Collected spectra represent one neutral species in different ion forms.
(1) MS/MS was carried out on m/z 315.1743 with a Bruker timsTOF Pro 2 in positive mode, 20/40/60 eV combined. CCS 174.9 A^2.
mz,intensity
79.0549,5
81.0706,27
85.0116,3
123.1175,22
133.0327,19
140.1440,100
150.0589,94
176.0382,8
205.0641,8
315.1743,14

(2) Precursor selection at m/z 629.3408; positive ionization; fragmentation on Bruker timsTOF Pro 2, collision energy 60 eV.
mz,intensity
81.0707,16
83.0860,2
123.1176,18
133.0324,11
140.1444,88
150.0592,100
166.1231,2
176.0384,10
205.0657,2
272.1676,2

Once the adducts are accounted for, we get 314.1670 from 315.1743 as [M+H]+; 314.1668 from 629.3408 as [2M+H]+.
Question: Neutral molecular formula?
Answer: C15H26N2O3S
Question: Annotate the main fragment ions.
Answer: from the [M+H]+ precursor, 150.0589 C5H12NO2S+, 140.1440 C9H18N+, 133.0327 C5H9O2S+, 123.1175 C9H15+, 81.0706 C6H9+
Question: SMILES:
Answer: O=C(NCC1CCCS1(=O)=O)NC1CC1C1CCCCC1
